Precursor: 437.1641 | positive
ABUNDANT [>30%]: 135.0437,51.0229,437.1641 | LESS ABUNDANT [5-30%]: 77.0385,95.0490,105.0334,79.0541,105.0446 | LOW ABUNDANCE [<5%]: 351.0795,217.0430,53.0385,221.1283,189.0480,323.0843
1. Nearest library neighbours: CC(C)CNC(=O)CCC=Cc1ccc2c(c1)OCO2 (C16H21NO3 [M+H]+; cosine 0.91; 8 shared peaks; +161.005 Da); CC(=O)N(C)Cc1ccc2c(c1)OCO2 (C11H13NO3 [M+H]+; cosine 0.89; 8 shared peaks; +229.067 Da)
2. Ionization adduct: [M+H]+
3. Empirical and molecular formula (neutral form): C23H24N4O3S
4. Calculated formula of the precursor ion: C23H25N4O3S+
5. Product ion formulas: 135.0437 C8H7O2+, 105.0334 C7H5O+, 95.0490 C6H7O+, 77.0385 C6H5+, 51.0229 C4H3+
6. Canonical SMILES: O1COc2cc(CN3CCN(C(=O)Cc4csc(Nc5ccccc5)n4)CC3)ccc21
7. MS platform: Orbitrap ID-X, MSn scans merged into one pseudo-MS2
8. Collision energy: stepped or merged NCE 20/30/40/60
